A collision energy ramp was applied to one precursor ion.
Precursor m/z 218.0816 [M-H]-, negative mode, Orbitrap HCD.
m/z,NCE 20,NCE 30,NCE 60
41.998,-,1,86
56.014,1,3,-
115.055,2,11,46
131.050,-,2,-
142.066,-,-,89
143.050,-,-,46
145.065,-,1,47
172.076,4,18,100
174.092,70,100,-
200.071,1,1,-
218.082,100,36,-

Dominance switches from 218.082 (C12H12NO3-) to 172.076 (C11H10NO-) across the collision energy range.
{"fragments": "174.092 C11H12NO-, 172.076 C11H10NO-, 145.065 C10H9O-, 143.050 C10H7O-, 142.066 C10H8N-, 115.055 C9H7-, 41.998 CNO-", "formula": "C12H13NO3", "smiles": "c12ccc(C(=O)NCC(=O)O)cc1CCC2"}
